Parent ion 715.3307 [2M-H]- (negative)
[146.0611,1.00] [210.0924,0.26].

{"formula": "C23H22N2O2", "precursor_ion": "C46H43N4O4-", "fragments": "210.0924 C14H12NO-, 146.0611 C9H8NO-", "smiles": "Cc1cccc(-c2cccc(C(=O)NC3CCCc4[nH]c(=O)ccc43)c2)c1", "name": "3'-methyl-N-(2-oxo-1,2,5,6,7,8-hexahydroquinolin-5-yl)-[1,1'-biphenyl]-3-carboxamide", "instrument": "Bruker timsTOF Pro 2", "collision_energy": "60 eV", "ccs": "275.3"}
